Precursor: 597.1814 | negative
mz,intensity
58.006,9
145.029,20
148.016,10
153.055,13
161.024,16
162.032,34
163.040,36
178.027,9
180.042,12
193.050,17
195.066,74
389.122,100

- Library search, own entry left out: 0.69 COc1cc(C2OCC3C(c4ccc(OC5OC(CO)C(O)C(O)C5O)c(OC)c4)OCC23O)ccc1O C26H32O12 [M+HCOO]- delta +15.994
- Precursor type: [M+HCOO]-
- What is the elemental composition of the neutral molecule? C26H32O13
- What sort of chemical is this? Lignan glycosides
- Classify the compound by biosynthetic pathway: Shikimates and Phenylpropanoids; Lignans
- Identify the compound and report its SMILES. COc1cc(C2OCC3(O)C(c4ccc(OC5OC(CO)C(O)C(O)C5O)c(OC)c4)OCC23O)ccc1O
- Compound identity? Prinsepiol-4-O-Beta-D-Glucopyranoside
- Taxonomic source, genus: Valeriana
- MS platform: Orbitrap ID-X
- Which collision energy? stepped or merged NCE 15/20/60
